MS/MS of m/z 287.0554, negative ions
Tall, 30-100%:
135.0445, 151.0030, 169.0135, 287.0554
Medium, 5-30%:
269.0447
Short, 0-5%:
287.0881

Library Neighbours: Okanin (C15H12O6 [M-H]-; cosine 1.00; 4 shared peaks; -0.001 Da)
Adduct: [M-H]-
Formula: C15H12O6
Np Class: Shikimates and Phenylpropanoids; Flavonoids
Smiles: O=C1CC(c2ccc(O)c(O)c2)Oc2c1ccc(O)c2O
Name: Isookanin
Main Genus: Acacia
Instrument: Orbitrap ID-X
Collision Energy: NCE 20%
